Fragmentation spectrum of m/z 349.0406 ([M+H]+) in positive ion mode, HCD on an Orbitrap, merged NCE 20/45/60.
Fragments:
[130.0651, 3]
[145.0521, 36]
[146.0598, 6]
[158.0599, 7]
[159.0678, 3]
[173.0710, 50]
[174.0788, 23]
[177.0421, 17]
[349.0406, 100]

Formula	C16H13ClN2O3S
Groups	sulfonamide; benzene ring; pyridine; furan; aryl chloride
Smiles	O=S(=O)(NCc1cncc(-c2ccco2)c1)c1ccccc1Cl
